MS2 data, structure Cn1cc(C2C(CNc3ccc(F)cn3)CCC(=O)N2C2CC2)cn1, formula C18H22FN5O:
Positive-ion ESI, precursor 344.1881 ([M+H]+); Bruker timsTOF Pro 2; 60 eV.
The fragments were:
121.076 999
125.051 934
96.025 664
94.066 508
133.077 374
80.050 251
105.045 184
98.041 175
95.061 141
93.058 134
135.092 132
106.053 115
